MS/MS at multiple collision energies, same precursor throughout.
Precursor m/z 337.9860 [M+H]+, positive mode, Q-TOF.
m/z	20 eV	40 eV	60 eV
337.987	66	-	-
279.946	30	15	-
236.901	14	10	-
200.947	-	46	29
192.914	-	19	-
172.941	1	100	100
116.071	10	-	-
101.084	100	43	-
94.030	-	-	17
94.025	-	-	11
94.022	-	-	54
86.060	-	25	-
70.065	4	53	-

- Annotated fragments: 279.946 C8H8BrFNO2S+; 101.084 C5H11NO+; 94.022 C6H3F+; 86.060 C4H8NO+; 70.065 C4H8N+
- So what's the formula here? C11H13BrFNO3S
- Annotated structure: CC1CN(S(=O)(=O)c2ccc(F)c(Br)c2)CCO1
